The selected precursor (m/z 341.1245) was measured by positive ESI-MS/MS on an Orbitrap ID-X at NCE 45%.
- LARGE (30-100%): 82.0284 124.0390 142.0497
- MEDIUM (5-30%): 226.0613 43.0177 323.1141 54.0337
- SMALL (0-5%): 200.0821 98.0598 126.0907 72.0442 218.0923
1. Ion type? [M+H]+
2. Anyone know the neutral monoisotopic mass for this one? 340.1172
3. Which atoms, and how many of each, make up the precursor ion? C17H17N4O4+
4. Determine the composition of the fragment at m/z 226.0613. C12H8N3O2+
5. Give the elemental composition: C17H16N4O4
6. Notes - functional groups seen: carboxylic acid; amide; benzene ring; pyrazole
7. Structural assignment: Cc1noc(C)c1C(=O)Nc1cccc(-n2ncc(C(=O)O)c2C)c1
